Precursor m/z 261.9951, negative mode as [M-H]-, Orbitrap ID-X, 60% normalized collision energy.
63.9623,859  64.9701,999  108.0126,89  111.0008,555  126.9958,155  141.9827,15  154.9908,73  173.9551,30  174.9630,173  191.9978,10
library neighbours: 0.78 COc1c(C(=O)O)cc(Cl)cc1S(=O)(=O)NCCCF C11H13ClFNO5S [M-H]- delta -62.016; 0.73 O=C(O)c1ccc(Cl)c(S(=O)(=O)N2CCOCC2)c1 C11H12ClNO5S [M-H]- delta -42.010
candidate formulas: C7H4ClF2N5O2 (+0.8 ppm), C6H4F2N5O3P (+1.5 ppm), C9H10ClNO4S (+1.8 ppm), C12H3F2NO4 (-2.4 ppm), C7H12ClF2NOS2 (+2.6 ppm); 17 CHNOPSFCl formulas within 5 ppm
formula: C9H10ClNO4S
precursor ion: C9H9ClNO4S-
groups: carboxylic acid; sulfonamide; benzene ring; aryl chloride
smiles: CN(C)S(=O)(=O)c1ccc(C(=O)O)cc1Cl
